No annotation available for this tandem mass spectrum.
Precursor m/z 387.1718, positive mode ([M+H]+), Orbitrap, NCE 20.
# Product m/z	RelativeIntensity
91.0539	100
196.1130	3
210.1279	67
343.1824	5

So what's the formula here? C21H23FN2O4. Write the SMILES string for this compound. CC(NC(=O)C(Cc1ccccc1)NC(=O)OCc1ccccc1)C(=O)CF.
